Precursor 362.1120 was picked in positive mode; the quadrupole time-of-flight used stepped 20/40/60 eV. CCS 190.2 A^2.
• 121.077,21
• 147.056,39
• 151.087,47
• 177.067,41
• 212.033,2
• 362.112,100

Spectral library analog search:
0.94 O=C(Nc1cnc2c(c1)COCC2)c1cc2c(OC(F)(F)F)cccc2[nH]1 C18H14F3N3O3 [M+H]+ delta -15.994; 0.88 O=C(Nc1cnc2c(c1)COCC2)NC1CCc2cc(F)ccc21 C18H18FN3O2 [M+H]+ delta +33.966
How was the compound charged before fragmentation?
[M+H]+
Formulas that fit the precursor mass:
C18H14F3N3O2 (+2.5 ppm), C13H25Cl2NO6 (-3.2 ppm), C12H24FNO6S2 (+5.0 ppm); 102 CHNOPSFCl formulas within 10 ppm
What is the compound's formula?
C18H14F3N3O2
Fragment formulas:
177.067 C9H9N2O2+
Contained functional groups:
amide, benzene ring, pyridine, indole, trifluoromethyl
2D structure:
O=C(Nc1cnc2c(c1)COCC2)c1cc2ccc(C(F)(F)F)cc2[nH]1
Which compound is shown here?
N-{5H,7H,8H-pyrano[4,3-b]pyridin-3-yl}-6-(trifluoromethyl)-1H-indole-2-carboxamide
